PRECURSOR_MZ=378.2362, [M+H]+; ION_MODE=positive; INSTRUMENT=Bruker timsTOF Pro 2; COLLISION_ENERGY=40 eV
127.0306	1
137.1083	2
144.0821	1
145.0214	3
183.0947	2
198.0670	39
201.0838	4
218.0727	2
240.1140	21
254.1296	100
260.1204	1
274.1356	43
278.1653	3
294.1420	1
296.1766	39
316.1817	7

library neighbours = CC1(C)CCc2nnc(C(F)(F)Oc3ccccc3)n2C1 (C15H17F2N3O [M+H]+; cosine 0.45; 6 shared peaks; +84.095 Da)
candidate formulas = C19H34F2NO2P (-1.6 ppm), C11H30F3N9S (-2.1 ppm), C21H29F2N3O (+2.8 ppm), C10H29F2N9O4 (-5.7 ppm); 30 CHNOPSFCl formulas within 10 ppm
formula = C21H29F2N3O
smiles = n1c(C(=O)Nc2c(C(C)C)cccc2C(C)C)c(C(F)F)cn1CC(C)C
